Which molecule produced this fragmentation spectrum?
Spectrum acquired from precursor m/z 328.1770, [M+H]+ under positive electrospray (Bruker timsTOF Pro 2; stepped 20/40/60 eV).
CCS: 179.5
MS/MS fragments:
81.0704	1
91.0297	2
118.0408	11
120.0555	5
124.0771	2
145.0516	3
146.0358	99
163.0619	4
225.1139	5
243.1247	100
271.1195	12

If [M+H]+ is correct, the neutral compound is 328.1770 - 1.0073 = 327.1697 Da.
Taking C17H21N5O2 from the 28 candidates at 10 ppm (+0.6 ppm error, RDBE 10).
Fragments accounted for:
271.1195 C14H15N4O2+, loss of C3H7N
243.1247 C13H15N4O+, loss of C4H7NO
225.1139 C13H13N4+, loss of C4H9NO2
146.0358 C7H4N3O+, loss of C10H18N2O
118.0408 C6H4N3+, loss of C11H18N2O2
Cleaved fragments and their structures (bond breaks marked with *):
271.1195 *C(=O)C1(NC(=O)c2cn3cccnc3n2)CCCCC1
243.1247 *C1(NC(=O)c2cn3cccnc3n2)CCCCC1
146.0358 *C(=O)c1cn2cccnc2n1
118.0408 *c1cn2cccnc2n1
The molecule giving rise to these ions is C=CCNC(=O)C1(NC(=O)c2cn3cccnc3n2)CCCCC1 (C17H21N5O2).
